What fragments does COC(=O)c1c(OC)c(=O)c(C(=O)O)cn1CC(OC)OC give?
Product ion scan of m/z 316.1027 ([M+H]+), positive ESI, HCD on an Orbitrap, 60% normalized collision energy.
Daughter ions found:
MAJOR [>30%] at m/z 59.049.
MODERATE [5-30%] at m/z 43.018,89.060,171.016,214.035.
MINOR [<5%] at m/z 53.002,75.044,154.014.
